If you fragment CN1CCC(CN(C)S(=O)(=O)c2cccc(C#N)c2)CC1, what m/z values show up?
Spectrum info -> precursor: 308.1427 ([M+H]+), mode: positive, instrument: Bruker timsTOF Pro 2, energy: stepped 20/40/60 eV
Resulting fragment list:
big peaks, > 30 %:
308.143 [C15H22N3O2S+] / 112.112 [C7H14N+]
mid-size peaks, 5–30 %:
98.097 [C6H12N+] / 83.073 [C5H9N+] / 82.065 [C5H8N+] / 110.097 [C7H12N+] / 84.081 [C5H10N+] / 70.065 [C4H8N+]
small peaks, ≤ 5 %:
96.081 [C6H10N+]
